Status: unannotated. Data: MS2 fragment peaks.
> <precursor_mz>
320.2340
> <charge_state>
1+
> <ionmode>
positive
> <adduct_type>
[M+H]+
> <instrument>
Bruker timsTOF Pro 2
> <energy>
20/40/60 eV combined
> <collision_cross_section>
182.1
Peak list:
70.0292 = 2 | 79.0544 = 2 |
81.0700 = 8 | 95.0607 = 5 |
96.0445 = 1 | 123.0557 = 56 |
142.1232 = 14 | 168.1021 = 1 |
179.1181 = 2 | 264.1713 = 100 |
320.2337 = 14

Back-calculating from [M+H]+, 320.2340 - 1.0073 yields a neutral mass of 319.2267 Da.
10 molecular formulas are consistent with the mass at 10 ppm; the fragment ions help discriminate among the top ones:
C15H30FN3O3 -1.2 ppm, 12%
C18H29N3O2 +2.3 ppm, 100%
C13H30ClN7 +5.0 ppm, 57%
C11H26FN9O +7.2 ppm, 17%
Assigned: C18H29N3O2; ppm error +2.3; rings + double bonds 6.
Top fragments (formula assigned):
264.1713 C14H22N3O2+, loss of butene (C4H8)
142.1232 C8H16NO+, loss of C10H14N2O
123.0557 C6H7N2O+, loss of C12H23NO
95.0607 C5H7N2+, loss of C13H23NO2
81.0700 C6H9+, loss of C12H21N3O2
Matched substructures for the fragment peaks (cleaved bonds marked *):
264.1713 *n1nc(C)c(C(=O)N2CCOC3CCCCC32)c1C
142.1232 *N1CCOC2CCCCC21
123.0557 *C(=O)c1c(C)nn(*)c1C
95.0607 *c1c(C)nn(*)c1C
These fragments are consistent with 4-(1-tert-butyl-3,5-dimethyl-1H-pyrazole-4-carbonyl)-octahydro-2H-1,4-benzoxazine, C18H29N3O2 (C1COC2CCCCC2N1C(=O)c1c(C)nn(C(C)(C)C)c1C).
